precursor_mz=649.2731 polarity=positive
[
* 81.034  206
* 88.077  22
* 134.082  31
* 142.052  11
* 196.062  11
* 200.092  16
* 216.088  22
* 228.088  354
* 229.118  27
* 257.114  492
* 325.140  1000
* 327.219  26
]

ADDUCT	[2M+H]+
FORMULA	C15H20N2O6
FRAGMENTS	325.140 C15H21N2O6+; 257.114 C11H17N2O5+; 228.088 C10H14NO5+; 134.082 C5H12NO3+; 81.034 C5H5O+
RDBE	7
SMILES	COCCN(CC(=O)O)C(=O)C1CC(=O)N(Cc2ccco2)C1
NAME	2-(1-{1-[(furan-2-yl)methyl]-5-oxopyrrolidin-3-yl}-N-(2-methoxyethyl)formamido)acetic acid
INSTRUMENT	Bruker timsTOF Pro 2
COLLISION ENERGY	stepped 20/40/60 eV
CCS	242.6
